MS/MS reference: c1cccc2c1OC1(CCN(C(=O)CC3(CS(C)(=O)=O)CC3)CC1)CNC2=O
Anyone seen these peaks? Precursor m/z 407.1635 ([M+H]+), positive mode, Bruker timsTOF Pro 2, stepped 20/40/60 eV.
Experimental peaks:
67.054 : 4, 83.049 : 5, 84.081 : 6, 96.081 : 53, 113.108 : 9, 121.029 : 35, 139.087 : 11, 147.048 : 15, 175.043 : 6, 204.103 : 9, 230.081 : 4, 233.129 : 29, 259.109 : 6, 287.142 : 20, 327.170 : 17, 407.164 : 100
CCS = 186.6
